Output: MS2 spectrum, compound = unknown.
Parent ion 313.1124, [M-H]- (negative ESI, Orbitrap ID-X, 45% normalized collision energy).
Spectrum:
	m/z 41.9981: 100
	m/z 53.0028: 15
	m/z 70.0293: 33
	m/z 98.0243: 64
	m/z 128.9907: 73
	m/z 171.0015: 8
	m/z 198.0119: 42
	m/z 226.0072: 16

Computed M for [M-H]-: 313.1124 + 1.0073 = 314.1197
Elemental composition C15H20ClFN2O2 (-0.2 ppm, RDBE 6), picked from 20 formulas within 5 ppm.
Assign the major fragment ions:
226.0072 C10H6ClFNO2-, loss of C5H13N
171.0015 C8H5ClFO-, loss of C7H14N2O
128.9907 C6H3ClF-, loss of C9H16N2O2
98.0243 C4H4NO2-, loss of C11H15ClFN
70.0293 C3H4NO-, loss of C12H15ClFNO
53.0028 C3HO-, loss of C12H18ClFN2O
41.9981 CNO-, loss of C14H19ClFNO; cyanate
Putative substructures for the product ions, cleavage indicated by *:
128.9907 *c1cc(F)cc(Cl)c1
98.0243 *CC(CO)NC(*)=O
70.0293 *CC(CO)N*
Output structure O=C(NC(CO)CN1CCCCC1)c1cc(F)cc(Cl)c1, formula C15H20ClFN2O2.
